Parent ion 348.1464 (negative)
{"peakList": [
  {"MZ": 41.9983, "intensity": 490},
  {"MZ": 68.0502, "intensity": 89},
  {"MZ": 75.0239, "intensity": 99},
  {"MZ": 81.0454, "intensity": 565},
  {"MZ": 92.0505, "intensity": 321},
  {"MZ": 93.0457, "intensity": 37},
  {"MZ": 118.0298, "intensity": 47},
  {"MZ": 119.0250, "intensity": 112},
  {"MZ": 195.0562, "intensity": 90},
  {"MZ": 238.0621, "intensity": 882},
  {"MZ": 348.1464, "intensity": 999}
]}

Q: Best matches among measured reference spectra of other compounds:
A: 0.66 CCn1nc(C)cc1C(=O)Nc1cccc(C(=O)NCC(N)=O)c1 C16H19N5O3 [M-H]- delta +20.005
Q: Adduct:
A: [M-H]-
Q: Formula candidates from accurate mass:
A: C19H19N5O2 (-0.6 ppm), C19H27NOS2 (+0.8 ppm), C14H20ClN9 (+1.9 ppm), C9H25F2N7OS2 (+1.9 ppm), C12H25F2NO8 (-3.3 ppm); 26 CHNOPSFCl formulas within 5 ppm
Q: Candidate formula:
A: C19H19N5O2
Q: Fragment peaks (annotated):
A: 238.0621 C13H8N3O2-, 119.0250 C6H3N2O-, 92.0505 C6H6N-, 81.0454 C4H5N2-, 41.9983 CNO-
Q: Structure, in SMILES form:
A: CCn1nc(C)cc1C(=O)Nc1cccc(C(=O)Nc2ccccn2)c1
Q: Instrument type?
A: Orbitrap ID-X, MSn scans merged into one pseudo-MS2
Q: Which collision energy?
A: NCE 20/40/45/60 merged
